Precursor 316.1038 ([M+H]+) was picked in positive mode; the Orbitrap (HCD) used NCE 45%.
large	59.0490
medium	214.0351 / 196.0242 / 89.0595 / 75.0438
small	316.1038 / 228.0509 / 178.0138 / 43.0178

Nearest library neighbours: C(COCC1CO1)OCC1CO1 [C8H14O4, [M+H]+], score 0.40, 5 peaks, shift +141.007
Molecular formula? C13H17NO8
Identify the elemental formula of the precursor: C13H18NO8+
What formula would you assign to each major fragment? 214.0351 C8H8NO6+, 196.0242 C8H6NO5+, 89.0595 C4H9O2+, 75.0438 C3H7O2+, 59.0490 C3H7O+, 43.0178 C2H3O+
Assigned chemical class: Organoheterocyclic compounds > Pyridines and derivatives > Pyridinecarboxylic acids and derivatives
Functional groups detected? carboxylic acid; ester; methoxy; pyridine
Give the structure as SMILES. COc1c(C(=O)OC)n(CC(OC)OC)cc(C(=O)O)c1=O
